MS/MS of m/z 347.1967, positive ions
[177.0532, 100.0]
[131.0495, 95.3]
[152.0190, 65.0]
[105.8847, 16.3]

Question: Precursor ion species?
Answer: [M+H]+
Question: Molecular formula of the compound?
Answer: C19H26N2O4
Question: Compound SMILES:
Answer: C1CN(C(=O)CCc2ccc(C(=O)O)cc2)CCN1C(=O)C(C)(C)C
Question: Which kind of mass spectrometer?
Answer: Bruker timsTOF Pro 2
Question: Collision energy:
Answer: 40 eV
Question: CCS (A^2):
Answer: 258.4
